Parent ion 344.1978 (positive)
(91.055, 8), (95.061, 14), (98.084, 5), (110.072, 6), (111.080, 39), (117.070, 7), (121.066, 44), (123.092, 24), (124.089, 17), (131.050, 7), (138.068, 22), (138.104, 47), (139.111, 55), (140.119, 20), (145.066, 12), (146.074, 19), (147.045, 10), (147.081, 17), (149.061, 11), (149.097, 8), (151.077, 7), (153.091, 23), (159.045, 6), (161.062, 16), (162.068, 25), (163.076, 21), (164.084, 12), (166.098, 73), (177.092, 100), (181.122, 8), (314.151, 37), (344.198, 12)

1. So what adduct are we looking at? [M+H]+
2. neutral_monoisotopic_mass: 343.1896
3. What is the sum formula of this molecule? C19H25N3O3
4. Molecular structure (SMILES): CCn1nc(C)c(NC(=O)C2CC2c2cc(OC)ccc2OC)c1C
5. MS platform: Bruker timsTOF Pro 2
6. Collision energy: 40 eV
7. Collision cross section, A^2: 192.5
